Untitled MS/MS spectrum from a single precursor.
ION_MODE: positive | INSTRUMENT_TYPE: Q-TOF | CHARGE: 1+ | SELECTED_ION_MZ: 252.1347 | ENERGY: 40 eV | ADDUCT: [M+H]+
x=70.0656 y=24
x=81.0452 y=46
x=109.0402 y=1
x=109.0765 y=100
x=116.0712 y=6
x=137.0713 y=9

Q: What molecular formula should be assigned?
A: C12H17N3O3
Q: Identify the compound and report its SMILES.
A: C1(C(=O)O)CCCN1C(=O)Cc1ccn(CC)n1
Q: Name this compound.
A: 1-[2-(1-ethyl-1H-pyrazol-3-yl)acetyl]pyrrolidine-2-carboxylic acid
